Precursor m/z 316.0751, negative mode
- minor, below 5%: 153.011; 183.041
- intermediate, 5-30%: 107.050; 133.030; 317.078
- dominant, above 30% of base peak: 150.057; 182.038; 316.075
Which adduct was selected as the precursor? [M-H]-. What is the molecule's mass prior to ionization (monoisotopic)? 317.0819. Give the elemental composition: C17H16ClNO3. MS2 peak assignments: 182.038 C9H9ClNO-; 150.057 C8H8NO2-; 133.030 C8H5O2-; 107.050 C7H7O-. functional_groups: amide; phenol; benzene ring; aryl chloride. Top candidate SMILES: O=C(Cc1ccccc1O)NCc1cc(Cl)cc2c1OCC2. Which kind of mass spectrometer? Bruker timsTOF Pro 2. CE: 20 eV. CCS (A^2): 172.0.
